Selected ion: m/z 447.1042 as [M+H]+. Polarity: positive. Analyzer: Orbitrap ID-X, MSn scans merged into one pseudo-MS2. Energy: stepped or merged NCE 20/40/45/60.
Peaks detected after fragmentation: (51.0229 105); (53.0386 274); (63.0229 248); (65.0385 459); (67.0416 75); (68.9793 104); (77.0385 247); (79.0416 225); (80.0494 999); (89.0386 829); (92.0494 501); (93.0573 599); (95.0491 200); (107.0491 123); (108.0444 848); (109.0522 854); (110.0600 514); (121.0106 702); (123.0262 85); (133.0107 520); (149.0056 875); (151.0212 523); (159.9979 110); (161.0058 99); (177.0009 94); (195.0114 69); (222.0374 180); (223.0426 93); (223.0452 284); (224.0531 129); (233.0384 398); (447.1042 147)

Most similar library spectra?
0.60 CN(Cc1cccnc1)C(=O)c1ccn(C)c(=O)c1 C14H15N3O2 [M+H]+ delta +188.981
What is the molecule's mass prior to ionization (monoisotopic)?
446.0970
Formula:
C21H22N2O5S2
Elemental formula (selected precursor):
C21H23N2O5S2+
Fragment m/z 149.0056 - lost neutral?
C13H18N2O4S
Present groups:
ester; sulfonamide; benzene ring; pyridine; pyrrolidine; thiophene
Proposed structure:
CCOC(=O)c1cc2cc(S(=O)(=O)N3CCC(OCc4ccncc4)C3)ccc2s1
